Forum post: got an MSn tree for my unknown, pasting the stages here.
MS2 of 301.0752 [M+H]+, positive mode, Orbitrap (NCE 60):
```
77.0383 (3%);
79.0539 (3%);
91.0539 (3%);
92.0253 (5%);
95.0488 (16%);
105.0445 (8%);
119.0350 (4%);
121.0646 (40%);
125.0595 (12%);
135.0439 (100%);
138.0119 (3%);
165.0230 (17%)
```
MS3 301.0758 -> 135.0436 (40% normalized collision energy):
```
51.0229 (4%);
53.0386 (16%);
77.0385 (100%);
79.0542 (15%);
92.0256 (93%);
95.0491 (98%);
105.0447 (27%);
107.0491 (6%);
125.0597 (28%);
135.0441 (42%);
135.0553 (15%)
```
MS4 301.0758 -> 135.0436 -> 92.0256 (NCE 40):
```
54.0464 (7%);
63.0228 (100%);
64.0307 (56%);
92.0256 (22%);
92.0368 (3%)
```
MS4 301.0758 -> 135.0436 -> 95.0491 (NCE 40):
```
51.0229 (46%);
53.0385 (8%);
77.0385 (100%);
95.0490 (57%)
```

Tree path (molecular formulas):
C14H13N4O2S+ -(C6H6N4S)-> C8H7O2+ -(C2H3O)-> C6H4O+
C14H13N4O2S+ -(C6H6N4S)-> C8H7O2+ -(C2O)-> C6H7O+
Q: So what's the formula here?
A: C14H12N4O2S
Q: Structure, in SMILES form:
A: COc1ccc(C(=O)CSc2ncnc3nc[nH]c23)cc1
